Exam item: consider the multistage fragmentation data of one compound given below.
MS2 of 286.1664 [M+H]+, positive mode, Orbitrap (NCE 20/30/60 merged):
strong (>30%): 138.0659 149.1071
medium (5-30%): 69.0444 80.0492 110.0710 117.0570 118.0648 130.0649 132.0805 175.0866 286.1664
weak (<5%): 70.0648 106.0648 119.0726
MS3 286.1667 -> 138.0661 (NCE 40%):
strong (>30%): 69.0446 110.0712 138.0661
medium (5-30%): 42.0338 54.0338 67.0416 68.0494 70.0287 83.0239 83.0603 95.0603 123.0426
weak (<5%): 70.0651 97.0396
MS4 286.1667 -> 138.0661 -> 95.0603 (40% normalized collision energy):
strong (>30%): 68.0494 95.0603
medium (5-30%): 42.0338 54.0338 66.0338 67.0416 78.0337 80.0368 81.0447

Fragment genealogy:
C15H20N5O+ -(C9H12N2)-> C6H8N3O+ -(CHNO)-> C5H7N2+
formula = C15H19N5O
smiles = C1(c2cccnc2)CCCN1C(=O)Nc1cc(C)nn1C
